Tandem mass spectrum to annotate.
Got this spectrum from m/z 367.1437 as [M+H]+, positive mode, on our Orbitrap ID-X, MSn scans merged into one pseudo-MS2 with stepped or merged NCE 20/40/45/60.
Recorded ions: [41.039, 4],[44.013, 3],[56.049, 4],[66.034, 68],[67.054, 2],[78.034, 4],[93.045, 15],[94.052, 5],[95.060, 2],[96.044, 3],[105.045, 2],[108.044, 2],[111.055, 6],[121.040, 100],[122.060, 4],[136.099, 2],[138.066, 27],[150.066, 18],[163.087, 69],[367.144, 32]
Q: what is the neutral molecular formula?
C16H22N4O4S
Canonical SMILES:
CC(C)Nc1ccc(C(=O)N2CC3(C2)C(C(N)=O)CCS3(=O)=O)cn1
